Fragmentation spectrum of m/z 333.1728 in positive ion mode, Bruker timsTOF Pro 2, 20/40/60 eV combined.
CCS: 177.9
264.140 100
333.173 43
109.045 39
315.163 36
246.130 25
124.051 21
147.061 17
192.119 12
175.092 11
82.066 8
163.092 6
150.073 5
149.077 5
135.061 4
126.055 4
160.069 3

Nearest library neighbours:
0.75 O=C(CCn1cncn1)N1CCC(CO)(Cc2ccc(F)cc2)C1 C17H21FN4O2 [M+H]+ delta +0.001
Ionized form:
[M+H]+
Formula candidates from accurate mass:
C10H21FN10S (0.0 ppm), C17H21FN4O2 (+2.0 ppm), C12H22ClFN8 (+4.6 ppm), C12H19F3N8 (-8.9 ppm); 40 CHNOPSFCl formulas within 10 ppm
MolecularFormula:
C17H21FN4O2
Annotated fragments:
315.163 C17H20FN4O+; 264.140 C15H19FNO2+; 246.130 C15H17FNO+; 147.061 C10H8F+; 109.045 C7H6F+
What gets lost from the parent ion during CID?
H2O (water) to 315.163
Indicative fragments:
109.045 = fluorobenzyl
Please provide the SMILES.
O=C(CCn1cncn1)N1CCC(O)(Cc2cccc(F)c2)CC1
